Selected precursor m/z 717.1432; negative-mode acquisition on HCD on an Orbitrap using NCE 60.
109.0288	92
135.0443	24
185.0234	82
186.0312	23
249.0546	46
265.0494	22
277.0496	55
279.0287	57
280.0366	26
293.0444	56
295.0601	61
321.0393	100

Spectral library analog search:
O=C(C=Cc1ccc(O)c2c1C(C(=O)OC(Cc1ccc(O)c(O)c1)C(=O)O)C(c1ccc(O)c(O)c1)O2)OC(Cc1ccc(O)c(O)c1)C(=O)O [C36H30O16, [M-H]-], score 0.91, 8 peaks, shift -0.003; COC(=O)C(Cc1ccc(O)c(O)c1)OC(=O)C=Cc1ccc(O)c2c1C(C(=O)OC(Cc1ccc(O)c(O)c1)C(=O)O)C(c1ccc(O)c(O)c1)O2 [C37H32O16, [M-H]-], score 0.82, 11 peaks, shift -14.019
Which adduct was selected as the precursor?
[M-H]-
Which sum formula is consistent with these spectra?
C36H30O16
Fragment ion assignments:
321.0393 C18H9O6-, 185.0234 C11H5O3-, 109.0288 C6H5O2-
Does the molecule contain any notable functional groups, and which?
carboxylic acid, ester, phenol, benzene ring
Proposed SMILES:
O(C(=O)C=Cc1ccc(O)c(O)c1C(=Cc1ccc(O)c(O)c1)C(=O)OC(Cc1ccc(O)c(O)c1)C(=O)O)C(Cc1ccc(O)c(O)c1)C(=O)O
Which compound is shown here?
Salvianolic acid E
